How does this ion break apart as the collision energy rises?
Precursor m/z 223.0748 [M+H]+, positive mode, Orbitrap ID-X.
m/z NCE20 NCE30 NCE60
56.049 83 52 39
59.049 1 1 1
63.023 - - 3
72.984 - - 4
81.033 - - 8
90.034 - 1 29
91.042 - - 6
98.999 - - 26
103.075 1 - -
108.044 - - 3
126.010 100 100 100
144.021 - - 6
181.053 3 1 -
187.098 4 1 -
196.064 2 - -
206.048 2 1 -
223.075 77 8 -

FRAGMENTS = 126.010 C6H5ClN+; 90.034 C6H4N+; 56.049 C3H6N+
FORMULA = C10H11ClN4
CLASS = Halopyridines
NP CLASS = Alkaloids > Nicotinic acid alkaloids
SMILES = CC(=NC#N)N(C)Cc1ccc(Cl)nc1
NAME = Acetamiprid
REPORTED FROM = Streptomyces canus
